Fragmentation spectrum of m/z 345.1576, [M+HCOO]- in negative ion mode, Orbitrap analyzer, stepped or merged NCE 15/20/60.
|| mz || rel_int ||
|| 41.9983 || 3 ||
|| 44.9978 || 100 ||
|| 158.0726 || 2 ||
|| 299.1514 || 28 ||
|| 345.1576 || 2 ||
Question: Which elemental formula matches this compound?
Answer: C16H20N4O2
Question: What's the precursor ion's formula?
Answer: C17H21N4O4-
Question: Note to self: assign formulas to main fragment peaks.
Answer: 299.1514 C16H19N4O2-; 41.9983 CNO-
Question: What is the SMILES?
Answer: Cn1cc(-c2cncc(C(=O)NC3CCC(O)CC3)c2)cn1
Question: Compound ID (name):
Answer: 5-(1-methyl-1H-pyrazol-4-yl)-N-[(1r,4r)-4-hydroxycyclohexyl]pyridine-3-carboxamide
